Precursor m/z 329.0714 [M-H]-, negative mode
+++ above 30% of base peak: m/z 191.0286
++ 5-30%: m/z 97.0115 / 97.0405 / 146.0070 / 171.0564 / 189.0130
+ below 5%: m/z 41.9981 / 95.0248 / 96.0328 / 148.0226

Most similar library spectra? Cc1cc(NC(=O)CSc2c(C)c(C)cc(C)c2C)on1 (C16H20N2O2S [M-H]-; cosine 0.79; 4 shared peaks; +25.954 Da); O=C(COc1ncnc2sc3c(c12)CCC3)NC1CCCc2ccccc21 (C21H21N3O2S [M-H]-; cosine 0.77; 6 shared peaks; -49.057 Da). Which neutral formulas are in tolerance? C15H14N4O3S (0.0 ppm), C14H22Cl2F2S (-0.2 ppm), C8H20ClN6O2PS (-2.4 ppm), C10H15ClN8OS (+2.6 ppm), C14H18O7S (+4.1 ppm); 42 CHNOPSFCl formulas within 5 ppm. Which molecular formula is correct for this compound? C15H14N4O3S. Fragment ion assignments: 191.0286 C9H7N2OS-; 189.0130 C9H5N2OS-; 97.0405 C4H5N2O-. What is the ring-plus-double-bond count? 11. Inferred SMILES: Cc1cc(NC(=O)Cn2cnc3sc4c(c3c2=O)CCC4)no1. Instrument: Orbitrap ID-X. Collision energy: NCE 60.
